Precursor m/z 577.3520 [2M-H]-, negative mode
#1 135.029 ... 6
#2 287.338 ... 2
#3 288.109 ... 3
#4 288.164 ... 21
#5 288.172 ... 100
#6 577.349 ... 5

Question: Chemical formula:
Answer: C16H23N3O2
Question: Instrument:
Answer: Bruker timsTOF Pro 2
Question: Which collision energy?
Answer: 20 eV
Question: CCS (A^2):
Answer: 235.4
